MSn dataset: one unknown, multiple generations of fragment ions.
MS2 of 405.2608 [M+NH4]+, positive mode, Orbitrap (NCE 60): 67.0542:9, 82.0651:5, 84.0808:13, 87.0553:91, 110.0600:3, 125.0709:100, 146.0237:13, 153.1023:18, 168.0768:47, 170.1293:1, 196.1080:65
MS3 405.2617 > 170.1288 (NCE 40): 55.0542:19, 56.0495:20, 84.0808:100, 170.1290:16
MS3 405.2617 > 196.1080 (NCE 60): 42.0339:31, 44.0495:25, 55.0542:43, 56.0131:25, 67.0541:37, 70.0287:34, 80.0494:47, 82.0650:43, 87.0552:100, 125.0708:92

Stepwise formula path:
C20H33N6O3+ -(C12H17N3O2)-> C8H16N3O+
C20H33N6O3+ -(C11H19N3O)-> C9H14N3O2+
FORMULA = C20H29N5O3
SMILES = CC(C)(C)NC(=O)c1cccc(NC(=O)N2CCC(N3CCNC3=O)CC2)c1
